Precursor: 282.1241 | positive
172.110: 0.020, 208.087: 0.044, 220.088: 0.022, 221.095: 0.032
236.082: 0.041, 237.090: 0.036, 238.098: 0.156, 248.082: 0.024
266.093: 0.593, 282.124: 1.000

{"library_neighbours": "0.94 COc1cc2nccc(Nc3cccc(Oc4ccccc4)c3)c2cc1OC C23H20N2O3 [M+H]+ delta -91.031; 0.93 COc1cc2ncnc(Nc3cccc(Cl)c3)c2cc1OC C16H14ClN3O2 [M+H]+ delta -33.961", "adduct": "[M+H]+", "neutral_mass": "281.1164", "formula": "C16H15N3O2", "fragments": "266.093 C15H12N3O2+, 238.098 C14H12N3O+, 236.082 C14H10N3O+, 208.087 C13H10N3+", "groups": "methoxy, aniline nitrogen, benzene ring, pyrimidine", "smiles": "COc1cc2ncnc(Nc3ccccc3)c2cc1OC", "instrument": "Orbitrap ID-X", "collision_energy": "NCE 20/45/60 merged"}
